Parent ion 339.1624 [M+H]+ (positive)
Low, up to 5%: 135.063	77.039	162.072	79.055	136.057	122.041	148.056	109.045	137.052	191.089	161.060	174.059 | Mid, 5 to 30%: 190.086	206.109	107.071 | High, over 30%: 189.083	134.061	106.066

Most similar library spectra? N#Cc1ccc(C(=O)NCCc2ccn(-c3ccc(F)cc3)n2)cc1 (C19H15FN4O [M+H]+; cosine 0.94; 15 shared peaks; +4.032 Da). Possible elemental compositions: C16H28F2OS2 (+0.5 ppm), C19H19FN4O (+2.5 ppm), C18H23FO5 (+6.4 ppm), C18H27ClN2S (-9.5 ppm); 47 CHNOPSFCl formulas within 10 ppm. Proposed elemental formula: C19H19FN4O. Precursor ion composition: C19H20FN4O+. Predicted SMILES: c1(CCNC(=O)Cc2ccc(C)nc2)ccn(-c2ccc(F)cc2)n1. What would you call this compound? N-{2-[1-(4-fluorophenyl)-1H-pyrazol-3-yl]ethyl}-2-(6-methylpyridin-3-yl)acetamide. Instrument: Bruker timsTOF Pro 2. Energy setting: 40 eV. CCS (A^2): 174.2.
